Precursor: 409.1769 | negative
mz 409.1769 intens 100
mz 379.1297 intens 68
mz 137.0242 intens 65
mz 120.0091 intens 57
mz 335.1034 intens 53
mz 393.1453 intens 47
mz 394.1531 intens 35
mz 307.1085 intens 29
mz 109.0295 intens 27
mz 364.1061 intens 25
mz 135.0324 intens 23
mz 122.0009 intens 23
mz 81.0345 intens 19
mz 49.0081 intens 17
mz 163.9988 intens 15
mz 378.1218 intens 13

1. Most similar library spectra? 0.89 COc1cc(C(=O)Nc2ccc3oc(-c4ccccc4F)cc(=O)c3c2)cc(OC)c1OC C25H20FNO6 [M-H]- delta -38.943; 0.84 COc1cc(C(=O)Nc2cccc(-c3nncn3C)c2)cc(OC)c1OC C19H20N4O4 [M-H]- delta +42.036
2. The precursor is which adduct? [M-H]-
3. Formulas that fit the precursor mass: C23H26N2O5 (0.0 ppm), C16H31F4O5P (-0.8 ppm), C18H35ClN2O2S2 (+3.2 ppm), C22H31ClO5 (-4.5 ppm); 62 CHNOPSFCl formulas within 5 ppm
4. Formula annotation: C23H26N2O5
5. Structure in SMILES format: c1(NC(=O)c2cc(OC)c(OC)c(OC)c2)ccc2c(c1)N(C(=O)C1CC1)CCC2
6. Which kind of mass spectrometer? Orbitrap ID-X, MSn scans merged into one pseudo-MS2
7. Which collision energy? NCE 20/40/45/60 merged
